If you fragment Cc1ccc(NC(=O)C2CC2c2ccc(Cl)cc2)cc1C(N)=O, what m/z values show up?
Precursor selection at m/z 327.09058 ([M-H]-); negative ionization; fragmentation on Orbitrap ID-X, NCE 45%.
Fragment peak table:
149.07143   100
41.99807   54
177.01060   53
151.03142   19
106.06574   5
327.09030   3
